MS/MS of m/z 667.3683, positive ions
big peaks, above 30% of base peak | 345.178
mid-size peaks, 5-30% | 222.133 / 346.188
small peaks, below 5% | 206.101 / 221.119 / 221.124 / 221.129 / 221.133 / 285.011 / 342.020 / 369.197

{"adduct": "[2M+Na]+", "neutral_mass": "322.1893", "formula": "C17H26N2O4", "smiles": "COc1cccc(OCC(=O)N(C)CC2CC(OC)CN2C)c1", "instrument": "Bruker timsTOF Pro 2", "collision_energy": "40 eV", "ccs": "234.1"}
